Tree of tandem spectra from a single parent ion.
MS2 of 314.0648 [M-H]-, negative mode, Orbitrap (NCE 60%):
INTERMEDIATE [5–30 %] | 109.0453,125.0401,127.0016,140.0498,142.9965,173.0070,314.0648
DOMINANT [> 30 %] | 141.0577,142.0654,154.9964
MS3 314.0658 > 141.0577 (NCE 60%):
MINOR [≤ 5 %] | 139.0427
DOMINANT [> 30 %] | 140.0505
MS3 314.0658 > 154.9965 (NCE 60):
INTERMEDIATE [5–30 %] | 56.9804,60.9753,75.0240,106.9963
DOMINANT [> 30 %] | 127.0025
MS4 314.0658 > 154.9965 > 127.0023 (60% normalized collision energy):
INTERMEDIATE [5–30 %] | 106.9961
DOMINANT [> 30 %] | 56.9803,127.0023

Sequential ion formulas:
C17H13FNO2S- -(C7H6FO2S)-> C10H7N-
- Molecular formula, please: C17H14FNO2S
- Propose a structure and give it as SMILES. Cc1cc(F)ccc1S(=O)(=O)Nc1cccc2ccccc12
